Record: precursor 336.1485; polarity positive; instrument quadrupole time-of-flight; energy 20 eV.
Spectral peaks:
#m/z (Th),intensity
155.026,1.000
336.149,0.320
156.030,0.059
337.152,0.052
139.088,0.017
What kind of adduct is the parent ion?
[M+H]+
Possible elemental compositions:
C17H22ClN3O2 (+3.5 ppm), C15H18FN5O3 (+5.5 ppm), C18H17N5O2 (+8.9 ppm); 46 CHNOPSFCl formulas within 10 ppm
What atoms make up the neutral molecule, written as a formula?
C17H22ClN3O2
Interpreted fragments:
155.026 C8H8ClO+
Tentative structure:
COc1ccc(CN2CCCC(c3nnc(C)o3)C2C)cc1Cl
